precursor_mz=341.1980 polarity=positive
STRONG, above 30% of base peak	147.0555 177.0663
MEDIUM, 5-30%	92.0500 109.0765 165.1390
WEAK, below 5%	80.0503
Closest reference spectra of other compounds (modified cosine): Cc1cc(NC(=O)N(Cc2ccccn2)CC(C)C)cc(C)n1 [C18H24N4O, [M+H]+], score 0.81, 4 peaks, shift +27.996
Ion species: [M+H]+
Elemental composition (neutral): C19H24N4O2
What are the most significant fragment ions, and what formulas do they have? 177.0663 C9H9N2O2+, 165.1390 C10H17N2+, 147.0555 C8H7N2O+, 109.0765 C6H9N2+, 92.0500 C6H6N+
Structure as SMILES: CC(C)CN(Cc1ccccn1)C(=O)Nc1cnc2c(c1)COCC2
MS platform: Bruker timsTOF Pro 2
Collision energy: 40 eV
CCS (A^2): 187.4
